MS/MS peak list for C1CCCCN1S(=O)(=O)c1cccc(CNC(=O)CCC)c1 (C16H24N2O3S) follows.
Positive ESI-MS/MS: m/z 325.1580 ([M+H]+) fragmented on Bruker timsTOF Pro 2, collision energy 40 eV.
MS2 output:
30-100%: 84.081 [C5H10N+] / 91.055 [C7H7+] / 106.066 [C7H8N+] / 134.061 [C8H8NO+] | 5-30%: 238.091 [C12H16NO2S+] / 190.123 / 155.017 [C7H7O2S+] / 116.050 [C8H6N+] / 147.081 [C10H11O+] / 107.050 | 0-5%: 173.121 / 189.116 / 174.128 / 131.086
CCS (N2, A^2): 168.7
